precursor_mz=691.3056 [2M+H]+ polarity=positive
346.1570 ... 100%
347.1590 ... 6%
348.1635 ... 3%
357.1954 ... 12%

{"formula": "C18H20FN3O3", "instrument": "Bruker timsTOF Pro 2", "collision_energy": "20 eV", "ccs": "253.8"}
